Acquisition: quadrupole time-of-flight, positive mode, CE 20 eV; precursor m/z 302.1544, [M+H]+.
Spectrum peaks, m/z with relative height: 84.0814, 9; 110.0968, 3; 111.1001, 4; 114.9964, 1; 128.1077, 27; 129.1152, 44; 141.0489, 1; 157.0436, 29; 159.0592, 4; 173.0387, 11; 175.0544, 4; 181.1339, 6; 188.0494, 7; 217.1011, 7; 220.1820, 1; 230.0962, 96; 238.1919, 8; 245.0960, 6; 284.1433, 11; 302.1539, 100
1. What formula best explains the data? C13H23N3O3S
2. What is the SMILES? CC1CN(S(=O)(=O)c2cn(C(C)C)cn2)CC(C)(C)O1
